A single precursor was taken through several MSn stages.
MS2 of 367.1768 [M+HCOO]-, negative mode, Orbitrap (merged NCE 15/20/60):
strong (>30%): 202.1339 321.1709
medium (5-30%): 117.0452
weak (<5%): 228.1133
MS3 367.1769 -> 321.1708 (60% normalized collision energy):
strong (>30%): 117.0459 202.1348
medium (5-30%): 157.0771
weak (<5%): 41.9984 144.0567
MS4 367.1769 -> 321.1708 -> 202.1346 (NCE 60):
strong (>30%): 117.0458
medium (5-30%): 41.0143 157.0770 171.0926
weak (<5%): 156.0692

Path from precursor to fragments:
C20H23N4O3- -(CH2O2)-> C19H21N4O- -(C7H5NO)-> C12H16N3-
Q: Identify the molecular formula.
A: C19H22N4O
Q: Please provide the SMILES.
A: CCC(C)C(NC(=O)Nc1ccccc1)c1nc2ccccc2[nH]1
